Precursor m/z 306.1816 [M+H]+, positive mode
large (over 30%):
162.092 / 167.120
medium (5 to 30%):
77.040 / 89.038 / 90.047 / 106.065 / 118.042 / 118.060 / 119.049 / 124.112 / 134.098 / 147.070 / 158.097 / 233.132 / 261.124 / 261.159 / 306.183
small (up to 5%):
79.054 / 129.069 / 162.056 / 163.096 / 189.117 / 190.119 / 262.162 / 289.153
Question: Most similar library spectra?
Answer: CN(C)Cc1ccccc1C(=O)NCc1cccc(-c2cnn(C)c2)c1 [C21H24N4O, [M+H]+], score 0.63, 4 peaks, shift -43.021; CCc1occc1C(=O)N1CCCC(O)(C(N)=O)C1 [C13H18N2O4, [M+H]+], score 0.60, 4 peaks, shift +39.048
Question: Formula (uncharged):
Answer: C16H23N3O3
Question: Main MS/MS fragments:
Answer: 261.159 C15H21N2O2+, 261.124 C14H17N2O3+, 162.092 C10H12NO+, 158.097 C11H12N+, 147.070 C9H9NO+, 134.098 C9H12N+, 90.047 C7H6+, 89.038 C7H5+
Question: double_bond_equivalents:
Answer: 7
Question: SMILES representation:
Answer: COC1CC(C(N)=O)N(C(=O)c2ccc(CN(C)C)cc2)C1
Question: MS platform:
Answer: Bruker timsTOF Pro 2
Question: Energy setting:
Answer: 20/40/60 eV combined
Question: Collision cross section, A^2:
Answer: 186.9
